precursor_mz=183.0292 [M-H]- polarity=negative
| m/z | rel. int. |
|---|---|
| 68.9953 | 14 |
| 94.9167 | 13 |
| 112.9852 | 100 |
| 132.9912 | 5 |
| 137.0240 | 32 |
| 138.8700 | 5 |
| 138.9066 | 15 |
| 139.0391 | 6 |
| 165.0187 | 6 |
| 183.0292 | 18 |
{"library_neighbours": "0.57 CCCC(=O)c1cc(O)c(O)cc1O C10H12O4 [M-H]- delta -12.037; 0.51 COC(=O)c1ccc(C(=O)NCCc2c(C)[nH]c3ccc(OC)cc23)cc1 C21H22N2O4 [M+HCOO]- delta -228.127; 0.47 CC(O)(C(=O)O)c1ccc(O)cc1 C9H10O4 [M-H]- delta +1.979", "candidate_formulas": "C6H10F2O2S (-2.6 ppm), C9H9FOS (+3.6 ppm), C8H8O5 (-3.8 ppm)", "formula": "C8H8O5", "rdbe": "5", "instrument": "Orbitrap ID-X", "collision_energy": "15% (normalized)"}
